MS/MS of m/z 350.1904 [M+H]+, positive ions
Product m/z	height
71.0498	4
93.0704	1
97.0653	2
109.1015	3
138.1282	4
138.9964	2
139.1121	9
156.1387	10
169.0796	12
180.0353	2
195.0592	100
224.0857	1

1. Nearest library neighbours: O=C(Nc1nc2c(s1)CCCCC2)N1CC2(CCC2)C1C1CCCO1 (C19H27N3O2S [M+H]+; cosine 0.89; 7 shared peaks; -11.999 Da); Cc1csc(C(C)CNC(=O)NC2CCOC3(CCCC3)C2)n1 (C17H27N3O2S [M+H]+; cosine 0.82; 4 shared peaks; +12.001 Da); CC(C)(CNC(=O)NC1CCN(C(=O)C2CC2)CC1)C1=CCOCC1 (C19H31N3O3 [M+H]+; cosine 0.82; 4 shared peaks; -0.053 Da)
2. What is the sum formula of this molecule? C18H27N3O2S
3. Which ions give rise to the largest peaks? 195.0592 C9H11N2OS+, 169.0796 C8H13N2S+, 156.1387 C9H18NO+, 139.1121 C9H15O+, 71.0498 C4H7O+
4. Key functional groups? urea, thiazole
5. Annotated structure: CC1(C)CCc2sc(NC(=O)N3CC(C)(C)C3C3CCCO3)nc21
6. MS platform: Bruker timsTOF Pro 2
7. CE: 40 eV
8. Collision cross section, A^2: 186.5
